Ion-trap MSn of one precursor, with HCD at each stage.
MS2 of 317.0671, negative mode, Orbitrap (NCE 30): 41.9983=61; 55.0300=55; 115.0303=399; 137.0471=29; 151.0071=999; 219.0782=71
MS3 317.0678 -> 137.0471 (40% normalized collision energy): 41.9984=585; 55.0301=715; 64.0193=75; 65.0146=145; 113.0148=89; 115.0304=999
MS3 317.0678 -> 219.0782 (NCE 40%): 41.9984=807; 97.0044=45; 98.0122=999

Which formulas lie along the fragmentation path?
C12H10ClN8O- -(C7H5ClN4)-> C5H5N4O-
How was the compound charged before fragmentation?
[M-H]-
Formula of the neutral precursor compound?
C12H11ClN8O
Structure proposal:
Cn1cnnc1CNC(=O)c1ccc(-n2cnnn2)cc1Cl
